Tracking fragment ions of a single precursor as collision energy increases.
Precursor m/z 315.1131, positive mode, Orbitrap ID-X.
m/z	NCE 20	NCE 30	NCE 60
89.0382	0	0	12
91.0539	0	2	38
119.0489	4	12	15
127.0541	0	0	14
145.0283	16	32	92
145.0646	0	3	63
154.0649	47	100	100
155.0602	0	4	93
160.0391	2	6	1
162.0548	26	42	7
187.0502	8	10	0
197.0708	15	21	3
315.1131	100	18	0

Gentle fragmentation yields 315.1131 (C20H15N2O2+) as the main ion, while stronger fragmentation makes 154.0649 (C11H8N+) the main ion.
What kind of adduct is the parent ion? [M+H]+
Chemical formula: C20H14N2O2
Deduced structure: O=C(NN=Cc1cccc2ccccc12)c1cc2ccccc2o1
